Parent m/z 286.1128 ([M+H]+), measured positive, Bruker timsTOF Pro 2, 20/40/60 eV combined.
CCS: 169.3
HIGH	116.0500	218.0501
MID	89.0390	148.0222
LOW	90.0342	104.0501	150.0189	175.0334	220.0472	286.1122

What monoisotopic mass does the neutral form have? 285.1048
Which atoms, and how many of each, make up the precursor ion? C14H16N5S+
What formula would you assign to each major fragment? 218.0501 C9H8N5S+; 116.0500 C8H6N+; 89.0390 C7H5+
What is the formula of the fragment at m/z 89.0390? C7H5+
Interpret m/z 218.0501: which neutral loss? C5H8
Based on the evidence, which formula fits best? C14H15N5S
Index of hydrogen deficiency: 10
Key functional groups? nitrile, thioether, benzene ring
Compound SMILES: N#Cc1ccc(CSc2nnnn2C2CCCC2)cc1
